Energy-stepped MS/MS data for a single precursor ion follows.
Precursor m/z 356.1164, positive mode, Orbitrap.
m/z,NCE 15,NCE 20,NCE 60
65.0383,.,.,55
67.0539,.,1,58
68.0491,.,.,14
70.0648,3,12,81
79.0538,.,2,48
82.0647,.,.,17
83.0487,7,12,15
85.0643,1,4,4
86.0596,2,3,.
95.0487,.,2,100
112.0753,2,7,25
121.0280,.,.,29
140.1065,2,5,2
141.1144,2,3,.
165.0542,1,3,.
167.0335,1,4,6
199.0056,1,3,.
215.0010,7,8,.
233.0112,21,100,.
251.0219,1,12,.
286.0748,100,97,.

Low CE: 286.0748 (C12H16NO5S+) most intense. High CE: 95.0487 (C6H7O+) most intense.
1. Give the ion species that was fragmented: [M+H]+
2. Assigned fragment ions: 286.0748 C12H16NO5S+; 121.0280 C7H5O2+; 112.0753 C6H10NO+; 95.0487 C6H7O+; 83.0487 C5H7O+; 82.0647 C5H8N+; 79.0538 C6H7+; 70.0648 C4H8N+
3. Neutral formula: C16H21NO6S
4. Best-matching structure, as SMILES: C1OCCC1CN(C1CC1)S(=O)(=O)c1ccc(C(=O)O)cc1OC
